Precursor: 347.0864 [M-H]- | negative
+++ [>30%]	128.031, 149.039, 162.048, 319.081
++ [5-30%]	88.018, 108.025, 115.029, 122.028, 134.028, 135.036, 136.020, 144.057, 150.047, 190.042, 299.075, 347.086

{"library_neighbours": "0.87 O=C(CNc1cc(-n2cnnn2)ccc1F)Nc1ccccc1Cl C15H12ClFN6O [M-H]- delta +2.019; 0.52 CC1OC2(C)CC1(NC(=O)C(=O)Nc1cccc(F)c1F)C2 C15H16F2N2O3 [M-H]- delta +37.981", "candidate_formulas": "C15H11F3N6O (-2.8 ppm), C25H13FO (-3.9 ppm), C14H16ClF3N4O (-8.0 ppm); 111 CHNOPSFCl formulas within 10 ppm", "formula": "C15H11F3N6O", "precursor_ion": "C15H10F3N6O-", "fragments": "135.036 C7H4FN2-, 128.031 C6H4F2N-, 108.025 C6H3FN-, 88.018 C6H2N-", "groups": "amide, aniline nitrogen, benzene ring, aryl fluoride", "smiles": "O=C(CNc1cc(-n2cnnn2)ccc1F)Nc1cc(F)ccc1F", "instrument": "Bruker timsTOF Pro 2", "collision_energy": "20/40/60 eV combined", "ccs": "193.5"}
